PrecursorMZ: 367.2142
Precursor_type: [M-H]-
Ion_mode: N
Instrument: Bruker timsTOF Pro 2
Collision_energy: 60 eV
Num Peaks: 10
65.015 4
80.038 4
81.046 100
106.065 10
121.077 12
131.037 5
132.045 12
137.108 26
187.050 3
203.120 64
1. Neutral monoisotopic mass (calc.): 368.2212
2. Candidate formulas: C21H28N4O2 (+0.7 ppm), C18H32ClF3N2 (+2.3 ppm), C17H36O6S (-4.8 ppm), C9H25F5N10 (+8.4 ppm), C13H29FN6O5 (+8.5 ppm); 39 CHNOPSFCl formulas within 10 ppm
3. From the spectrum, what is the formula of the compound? C21H28N4O2
4. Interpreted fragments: 203.120 C12H15N2O-; 137.108 C8H13N2-; 81.046 C4H5N2-
5. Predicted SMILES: CCC(C)n1ncc(C(=O)Nc2cc(C(=O)NCC3CC3)ccc2C)c1C
